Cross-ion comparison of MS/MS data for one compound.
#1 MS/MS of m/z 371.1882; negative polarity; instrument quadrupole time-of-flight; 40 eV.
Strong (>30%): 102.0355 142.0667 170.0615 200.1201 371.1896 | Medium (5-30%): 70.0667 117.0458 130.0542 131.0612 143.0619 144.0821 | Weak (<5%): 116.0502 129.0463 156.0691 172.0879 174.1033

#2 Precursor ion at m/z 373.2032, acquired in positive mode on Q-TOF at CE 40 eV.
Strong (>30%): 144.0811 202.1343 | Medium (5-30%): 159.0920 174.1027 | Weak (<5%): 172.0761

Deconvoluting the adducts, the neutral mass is 372.1955 from 371.1882 as [M-H]-, 372.1959 from 373.2032 as [M+H]+.
{"formula": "C23H24N4O", "fragments": "from the [M-H]- precursor, 200.1201 C12H14N3-; 170.0615 C11H8NO-; 143.0619 C9H7N2-; 142.0667 C10H8N-; 102.0355 C7H4N-", "smiles": "Cc1cccc2c(CC(=O)N3CCCN(c4ccccc4C#N)CC3)c[nH]c12"}
